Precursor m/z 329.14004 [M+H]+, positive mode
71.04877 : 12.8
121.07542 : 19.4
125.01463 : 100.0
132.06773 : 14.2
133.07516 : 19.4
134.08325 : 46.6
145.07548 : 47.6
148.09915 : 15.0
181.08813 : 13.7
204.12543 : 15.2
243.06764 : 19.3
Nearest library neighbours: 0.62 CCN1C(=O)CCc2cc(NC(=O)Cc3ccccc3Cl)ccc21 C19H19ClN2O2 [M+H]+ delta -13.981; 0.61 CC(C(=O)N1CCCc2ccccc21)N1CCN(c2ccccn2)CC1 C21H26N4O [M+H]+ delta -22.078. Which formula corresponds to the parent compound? C19H21ClN2O. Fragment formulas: 145.07548 C9H9N2+; 134.08325 C8H10N2+; 133.07516 C8H9N2+; 125.01463 C7H6Cl+; 121.07542 C7H9N2+. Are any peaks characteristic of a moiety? 125.01463 = chlorobenzyl. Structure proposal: CC1CCN(c2cc(N)cc(C(=O)c3ccc(Cl)cc3)c2)CC1. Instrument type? Orbitrap ID-X. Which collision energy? NCE 60.
